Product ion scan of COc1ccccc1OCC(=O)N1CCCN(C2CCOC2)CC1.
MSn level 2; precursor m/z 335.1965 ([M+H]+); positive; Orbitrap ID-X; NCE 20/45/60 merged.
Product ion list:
# tall
335.196 [C18H27N2O4+]
# medium
58.065 [C3H8N+], 99.067 [C5H9NO+], 100.075 [C5H10NO+], 122.036 [C7H6O2+], 137.059 [C8H9O2+], 171.149 [C9H19N2O+], 222.112 [C12H16NO3+]
# short
70.065 [C4H8N+], 82.065 [C5H8N+], 84.080 [C5H10N+], 112.075 [C6H10NO+], 114.091 [C6H12NO+], 126.091 [C7H12NO+], 169.133 [C9H17N2O+], 317.186 [C18H25N2O3+]
